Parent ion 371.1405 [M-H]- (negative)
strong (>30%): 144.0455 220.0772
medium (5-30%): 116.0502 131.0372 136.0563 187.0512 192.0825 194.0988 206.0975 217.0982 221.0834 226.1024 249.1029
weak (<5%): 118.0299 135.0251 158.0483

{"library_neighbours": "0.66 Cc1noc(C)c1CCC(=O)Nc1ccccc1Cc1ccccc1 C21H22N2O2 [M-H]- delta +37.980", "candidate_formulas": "C15H30ClFN2OS2 (+1.5 ppm), C20H21FN2O4 (-2.0 ppm), C12H28N4O5S2 (-6.3 ppm); 96 CHNOPSFCl formulas within 10 ppm", "formula": "C20H21FN2O4", "fragments": "220.0772 C15H10NO-, 217.0982 C12H13N2O2-, 192.0825 C11H11FNO-, 144.0455 C9H6NO-, 116.0502 C8H6N-", "rdbe": "11", "smiles": "c1cc(CNC(=O)C(c2ccccc2F)N2CCOCC2)ccc1C(=O)O", "instrument": "Bruker timsTOF Pro 2", "collision_energy": "40 eV", "ccs": "196.2"}
